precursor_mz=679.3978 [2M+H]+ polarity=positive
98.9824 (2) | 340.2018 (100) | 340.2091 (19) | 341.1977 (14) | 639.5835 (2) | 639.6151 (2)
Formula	C20H25N3O2
Fragments	340.2018 C20H26N3O2+
Instrument	Bruker timsTOF Pro 2
Collision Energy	20 eV
Ccs	274.8
